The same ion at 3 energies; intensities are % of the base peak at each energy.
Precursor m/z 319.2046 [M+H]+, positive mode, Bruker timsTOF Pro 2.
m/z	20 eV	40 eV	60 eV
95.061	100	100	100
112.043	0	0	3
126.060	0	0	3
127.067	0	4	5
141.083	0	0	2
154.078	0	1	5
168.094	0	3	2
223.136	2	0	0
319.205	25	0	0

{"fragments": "95.061 C5H7N2+", "formula": "C16H23FN6", "name": "1-(6-ethyl-5-fluoropyrimidin-4-yl)-4-[(1-methyl-1H-pyrazol-4-yl)methyl]-1,4-diazepane", "smiles": "CCc1ncnc(N2CCCN(Cc3cnn(C)c3)CC2)c1F"}
